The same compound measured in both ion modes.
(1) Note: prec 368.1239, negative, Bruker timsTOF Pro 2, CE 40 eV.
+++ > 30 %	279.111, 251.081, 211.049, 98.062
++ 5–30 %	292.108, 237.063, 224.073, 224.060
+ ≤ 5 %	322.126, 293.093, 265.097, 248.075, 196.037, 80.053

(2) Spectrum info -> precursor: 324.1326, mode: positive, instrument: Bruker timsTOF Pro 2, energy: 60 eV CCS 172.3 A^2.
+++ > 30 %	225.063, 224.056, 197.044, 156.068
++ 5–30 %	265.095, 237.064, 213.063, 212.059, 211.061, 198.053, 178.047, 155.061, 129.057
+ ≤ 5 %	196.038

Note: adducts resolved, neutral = 323.1257 from 368.1239 as [M+HCOO]-, 323.1253 from 324.1326 as [M+H]+.
1. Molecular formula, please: C16H16F3N3O
2. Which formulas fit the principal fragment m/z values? from the [M+HCOO]- precursor, 279.111 C15H14F3N2-, 251.081 C13H10F3N2-, 237.063 C12H8F3N2-, 211.049 C10H6F3N2-, 98.062 C5H8NO-
3. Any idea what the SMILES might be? CC1CN(c2ccnc3cc(C(F)(F)F)ccc23)CC1C(N)=O
